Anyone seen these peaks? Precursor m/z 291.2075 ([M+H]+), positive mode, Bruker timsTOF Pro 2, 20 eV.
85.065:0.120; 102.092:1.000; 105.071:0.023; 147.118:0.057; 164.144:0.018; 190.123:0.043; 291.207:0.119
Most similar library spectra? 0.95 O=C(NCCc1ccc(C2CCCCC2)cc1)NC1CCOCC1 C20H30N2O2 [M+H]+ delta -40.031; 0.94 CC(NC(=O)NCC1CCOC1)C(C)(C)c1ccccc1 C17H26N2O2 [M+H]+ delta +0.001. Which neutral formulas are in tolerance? C10H26N8S (+0.4 ppm), C14H27FN2O3 (-1.2 ppm), C17H26N2O2 (+2.7 ppm), C15H31O3P (-3.0 ppm), C10H23FN8O (+8.1 ppm); 9 CHNOPSFCl formulas within 10 ppm. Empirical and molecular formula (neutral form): C17H26N2O2. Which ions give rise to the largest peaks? 190.123 C12H16NO+; 147.118 C11H15+; 102.092 C5H12NO+; 85.065 C5H9O+. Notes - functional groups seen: urea, benzene ring. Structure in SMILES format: Cc1ccc(C(C)(C)CNC(=O)NC2CCOCC2)cc1.
